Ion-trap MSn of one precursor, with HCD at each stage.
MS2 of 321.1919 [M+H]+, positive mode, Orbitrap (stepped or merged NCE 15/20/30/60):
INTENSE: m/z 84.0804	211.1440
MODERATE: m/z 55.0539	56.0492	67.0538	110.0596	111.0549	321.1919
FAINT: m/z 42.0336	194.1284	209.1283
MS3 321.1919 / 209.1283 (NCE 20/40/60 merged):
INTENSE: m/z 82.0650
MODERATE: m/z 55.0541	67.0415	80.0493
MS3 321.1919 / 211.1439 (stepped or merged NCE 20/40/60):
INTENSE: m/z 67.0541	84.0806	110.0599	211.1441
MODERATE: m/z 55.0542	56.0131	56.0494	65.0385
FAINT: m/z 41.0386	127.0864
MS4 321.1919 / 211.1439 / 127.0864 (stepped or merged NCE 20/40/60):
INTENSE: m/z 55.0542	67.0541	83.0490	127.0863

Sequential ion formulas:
C16H25N4O3+, minus C5H8N2O gives C11H17N2O2+
C16H25N4O3+, minus C5H6N2O gives C11H19N2O2+, minus C5H8O gives C6H11N2O+
{"formula": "C16H24N4O3", "smiles": "Cc1cnc(OC2CCN(C(=O)NCC3CCCO3)CC2)nc1"}
